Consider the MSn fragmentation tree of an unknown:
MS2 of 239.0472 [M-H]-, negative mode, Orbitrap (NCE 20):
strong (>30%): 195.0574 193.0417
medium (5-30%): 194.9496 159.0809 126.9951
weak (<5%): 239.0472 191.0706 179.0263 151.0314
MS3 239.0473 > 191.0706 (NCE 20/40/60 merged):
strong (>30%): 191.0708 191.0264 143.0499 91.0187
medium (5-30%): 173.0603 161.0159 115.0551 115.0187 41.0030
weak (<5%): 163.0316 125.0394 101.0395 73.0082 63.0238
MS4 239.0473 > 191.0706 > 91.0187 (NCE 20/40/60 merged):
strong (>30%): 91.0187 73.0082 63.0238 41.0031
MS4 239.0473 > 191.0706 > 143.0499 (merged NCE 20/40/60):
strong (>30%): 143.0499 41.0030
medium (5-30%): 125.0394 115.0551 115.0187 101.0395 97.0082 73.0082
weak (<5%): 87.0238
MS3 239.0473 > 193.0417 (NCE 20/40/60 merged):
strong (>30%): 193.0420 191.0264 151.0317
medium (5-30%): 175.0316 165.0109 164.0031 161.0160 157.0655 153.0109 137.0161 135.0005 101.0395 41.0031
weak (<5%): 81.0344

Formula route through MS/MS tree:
C12H12ClO3- -(CHCl)-> C11H11O3- -(C5H8O2)-> C6H3O-
C12H12ClO3- -(CHCl)-> C11H11O3- -(CH4O2)-> C10H7O-
C12H12ClO3- -(CH2O2)-> C11H10ClO-
1. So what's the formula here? C12H13ClO3
2. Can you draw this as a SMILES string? O=C(O)C1(c2ccc(Cl)cc2)CCOCC1
